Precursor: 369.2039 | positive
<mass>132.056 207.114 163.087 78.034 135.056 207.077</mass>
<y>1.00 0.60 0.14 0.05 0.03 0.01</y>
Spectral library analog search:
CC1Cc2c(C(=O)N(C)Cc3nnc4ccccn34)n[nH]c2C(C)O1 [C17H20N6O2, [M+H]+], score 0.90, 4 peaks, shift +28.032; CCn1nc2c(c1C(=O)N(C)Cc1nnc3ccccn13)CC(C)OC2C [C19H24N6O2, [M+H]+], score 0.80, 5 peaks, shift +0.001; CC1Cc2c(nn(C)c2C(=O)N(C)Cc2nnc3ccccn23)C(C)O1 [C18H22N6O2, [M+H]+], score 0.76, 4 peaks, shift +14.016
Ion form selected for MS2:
[M+H]+
What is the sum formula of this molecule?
C19H24N6O2
What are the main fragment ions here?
207.114 C11H15N2O2+, 163.087 C9H11N2O+, 135.056 C7H7N2O+, 132.056 C7H6N3+, 78.034 C5H4N+
Functional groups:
amide; pyridine; pyrazole
Structural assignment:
n1nc2ccccn2c1CN(C)C(=O)c1nn(CC)c2c1CC(C)OC2C
MS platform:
Bruker timsTOF Pro 2
Collision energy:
40 eV
CCS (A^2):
195.1
